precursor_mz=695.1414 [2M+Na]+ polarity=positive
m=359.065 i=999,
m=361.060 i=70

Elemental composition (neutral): C13H15F3N2O3S
Which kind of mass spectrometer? Bruker timsTOF Pro 2
CE: 20 eV
Collision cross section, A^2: 235.9
